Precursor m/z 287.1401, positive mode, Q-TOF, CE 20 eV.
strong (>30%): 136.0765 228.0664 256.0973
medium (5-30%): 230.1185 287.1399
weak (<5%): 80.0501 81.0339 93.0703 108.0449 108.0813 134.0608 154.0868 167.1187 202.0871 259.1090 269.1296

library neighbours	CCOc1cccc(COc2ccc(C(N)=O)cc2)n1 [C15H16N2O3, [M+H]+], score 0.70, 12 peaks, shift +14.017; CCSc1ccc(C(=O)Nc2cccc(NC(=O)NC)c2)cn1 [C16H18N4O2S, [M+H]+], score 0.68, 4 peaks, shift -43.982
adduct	[M+H]+
candidate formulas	C16H18N2O3 (+3.8 ppm), C11H24FO5P (-6.0 ppm), C12H24ClFO4 (-6.6 ppm); 31 CHNOPSFCl formulas within 10 ppm
formula	C16H18N2O3
fragments	256.0973 C15H14NO3+; 230.1185 C14H16NO2+; 228.0664 C13H10NO3+; 136.0765 C8H10NO+; 80.0501 C5H6N+
name	2-[(6-ethoxypyridin-2-yl)methoxy]-N-methylbenzamide
smiles	CCOc1cccc(COc2ccccc2C(=O)NC)n1
